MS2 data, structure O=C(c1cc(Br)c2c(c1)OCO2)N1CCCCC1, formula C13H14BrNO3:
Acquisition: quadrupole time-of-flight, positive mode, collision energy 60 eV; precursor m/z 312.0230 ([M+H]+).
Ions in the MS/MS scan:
strong (>30%): 142.9496 198.9391
medium (5-30%): 228.9314 226.9345 116.9338 92.0265 121.0287
weak (<5%): 63.0228 92.9338 168.9280
Ion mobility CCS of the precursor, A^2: 160.3
